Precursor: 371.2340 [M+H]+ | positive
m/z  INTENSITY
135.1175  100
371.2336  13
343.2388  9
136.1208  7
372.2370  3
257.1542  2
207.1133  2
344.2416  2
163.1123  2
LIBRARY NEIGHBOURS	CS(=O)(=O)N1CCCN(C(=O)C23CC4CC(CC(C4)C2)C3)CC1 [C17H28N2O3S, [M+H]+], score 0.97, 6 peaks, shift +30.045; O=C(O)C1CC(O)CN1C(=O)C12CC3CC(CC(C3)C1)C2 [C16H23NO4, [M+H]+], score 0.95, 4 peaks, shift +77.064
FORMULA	C22H30N2O3
NEUTRAL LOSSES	CO (carbon monoxide) to 343.2388
SMILES	CCc1occc1C(=O)N1CCN(C(=O)C23CC4CC(CC(C4)C2)C3)CC1
NAME	1-(adamantane-1-carbonyl)-4-(2-ethylfuran-3-carbonyl)piperazine
INSTRUMENT	Bruker timsTOF Pro 2
COLLISION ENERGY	20 eV
CCS	194.7
